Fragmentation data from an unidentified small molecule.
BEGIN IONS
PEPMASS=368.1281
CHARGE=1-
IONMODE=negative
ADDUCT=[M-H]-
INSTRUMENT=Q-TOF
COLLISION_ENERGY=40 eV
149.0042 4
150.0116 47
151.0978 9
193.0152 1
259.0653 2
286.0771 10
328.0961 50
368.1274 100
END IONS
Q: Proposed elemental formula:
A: C19H20ClN5O
Q: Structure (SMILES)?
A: O=C(c1[nH]c2ccccc2c1Cl)N1CCC(c2nncn2C2CC2)CC1
Q: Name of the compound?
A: 3-chloro-2-[4-(4-cyclopropyl-4H-1,2,4-triazol-3-yl)piperidine-1-carbonyl]-1H-indole
